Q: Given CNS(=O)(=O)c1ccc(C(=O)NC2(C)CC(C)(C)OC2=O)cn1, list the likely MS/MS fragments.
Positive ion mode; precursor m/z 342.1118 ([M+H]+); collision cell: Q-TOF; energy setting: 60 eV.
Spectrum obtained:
intense	79.055 [C6H7+] 80.050 [C5H6N+] 81.070 [C6H9+] 94.029 [C5H4NO+] 106.066 [C7H8N+] 107.061 108.069 109.065 [C7H9O+] 122.024 124.076 [C7H10NO+] 135.056
moderate	77.040 [C6H5+] 78.034 [C5H4N+] 82.066 [C5H8N+] 88.040 [C3H6NO2+] 95.037 [C5H5NO+] 96.081 [C6H10N+] 121.040 [C6H5N2O+] 135.044 [C8H7O2+] 172.031
